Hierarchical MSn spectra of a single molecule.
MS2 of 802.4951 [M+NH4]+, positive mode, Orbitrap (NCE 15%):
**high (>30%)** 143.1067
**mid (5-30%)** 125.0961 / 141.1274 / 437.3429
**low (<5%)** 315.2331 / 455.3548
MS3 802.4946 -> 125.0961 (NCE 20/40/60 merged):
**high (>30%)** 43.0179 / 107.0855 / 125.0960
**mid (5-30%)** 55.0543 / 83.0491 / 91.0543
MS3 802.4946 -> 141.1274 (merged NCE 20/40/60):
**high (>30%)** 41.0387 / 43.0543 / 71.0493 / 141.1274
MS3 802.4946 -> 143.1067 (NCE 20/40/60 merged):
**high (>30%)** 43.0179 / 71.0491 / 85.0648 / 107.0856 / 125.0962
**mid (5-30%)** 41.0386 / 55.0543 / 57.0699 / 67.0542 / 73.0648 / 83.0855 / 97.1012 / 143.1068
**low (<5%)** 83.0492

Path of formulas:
C41H72NO14+ -(C33H59NO13)-> C8H13O+
C41H72NO14+ -(C32H55NO13)-> C9H17O+
C41H72NO14+ -(C33H57NO12)-> C8H15O2+
1. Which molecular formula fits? C41H68O14
2. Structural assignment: CC(C)(O)C1CCC(C)(C2C(O)CC3(C)C4CC(O)C5C(C)(C)C(OC6OCC(O)C(O)C6OC6OC(CO)C(O)C(O)C6O)CCC56CC46CCC23C)O1
3. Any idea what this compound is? Astragaloside III
4. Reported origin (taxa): Astragalus mongholicus, Astragalus membranaceus and 7 more
